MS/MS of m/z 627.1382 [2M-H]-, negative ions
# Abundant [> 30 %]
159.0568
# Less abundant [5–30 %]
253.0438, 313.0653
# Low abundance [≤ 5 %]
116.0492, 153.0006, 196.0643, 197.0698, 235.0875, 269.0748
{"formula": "C16H14N2O3S", "precursor_ion": "C32H27N4O6S2-", "groups": "carboxylic acid, amide, benzene ring, indole, thiophene", "smiles": "O=C(O)CC(NC(=O)c1ccc2cc[nH]c2c1)c1cccs1", "instrument": "Bruker timsTOF Pro 2", "collision_energy": "60 eV", "ccs": "256.8"}
